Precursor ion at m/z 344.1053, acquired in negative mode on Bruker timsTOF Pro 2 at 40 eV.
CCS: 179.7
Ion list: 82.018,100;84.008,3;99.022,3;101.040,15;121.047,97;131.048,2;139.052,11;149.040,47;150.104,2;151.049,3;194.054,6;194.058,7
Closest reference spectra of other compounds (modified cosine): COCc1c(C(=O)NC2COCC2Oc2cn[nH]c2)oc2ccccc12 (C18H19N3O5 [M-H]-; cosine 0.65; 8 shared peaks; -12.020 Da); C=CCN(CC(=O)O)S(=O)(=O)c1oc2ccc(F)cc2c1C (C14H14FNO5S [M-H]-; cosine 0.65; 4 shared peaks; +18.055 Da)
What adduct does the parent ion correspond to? [M-H]-
Formula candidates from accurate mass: C17H16FN3O4 (+0.3 ppm), C10H13F6N7 (-3.1 ppm), C20H15N3O3 (+3.6 ppm), C9H17F2N5O7 (+8.6 ppm), C10H16ClF4N7 (+9.8 ppm); 77 CHNOPSFCl formulas within 10 ppm
What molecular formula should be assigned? C17H16FN3O4
Determine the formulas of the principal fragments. 149.040 C9H6FO-, 139.052 C6H7N2O2-, 121.047 C8H6F-, 101.040 C8H5-, 84.008 C3H2NO2-
Identify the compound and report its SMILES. Cc1c(C(=O)NC2COCC2Oc2cn[nH]c2)oc2ccc(F)cc12
